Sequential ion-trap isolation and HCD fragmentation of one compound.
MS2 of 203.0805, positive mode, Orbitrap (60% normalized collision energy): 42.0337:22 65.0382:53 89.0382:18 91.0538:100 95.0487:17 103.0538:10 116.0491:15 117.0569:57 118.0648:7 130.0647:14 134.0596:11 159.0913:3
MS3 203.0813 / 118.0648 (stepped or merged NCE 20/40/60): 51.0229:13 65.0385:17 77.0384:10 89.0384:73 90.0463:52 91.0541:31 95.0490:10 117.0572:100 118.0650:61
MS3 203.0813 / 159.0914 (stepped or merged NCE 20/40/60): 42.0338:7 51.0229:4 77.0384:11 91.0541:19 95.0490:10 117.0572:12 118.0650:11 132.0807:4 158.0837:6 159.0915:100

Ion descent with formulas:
C11H11N2O2+, minus CO2 gives C10H11N2+
Adduct: [M+H]+. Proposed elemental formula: C11H10N2O2. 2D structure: Cc1ccn(-c2cccc(C(=O)O)c2)n1. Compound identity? 3-(3-methyl-1H-pyrazol-1-yl)benzoic acid.
